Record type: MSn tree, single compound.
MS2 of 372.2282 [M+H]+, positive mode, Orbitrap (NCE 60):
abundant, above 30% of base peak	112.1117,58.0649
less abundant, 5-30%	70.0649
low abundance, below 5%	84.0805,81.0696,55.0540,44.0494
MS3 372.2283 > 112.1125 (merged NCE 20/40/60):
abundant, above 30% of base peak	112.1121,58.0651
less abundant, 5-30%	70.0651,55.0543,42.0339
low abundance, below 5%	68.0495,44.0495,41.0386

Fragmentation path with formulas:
C21H30N3O3+ -(C14H16N2O3)-> C7H14N+
Write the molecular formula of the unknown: C21H29N3O3
What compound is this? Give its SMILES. COc1cccc2cc(C(=O)N3CCN(CC4CCCCN4C)CC3)oc12
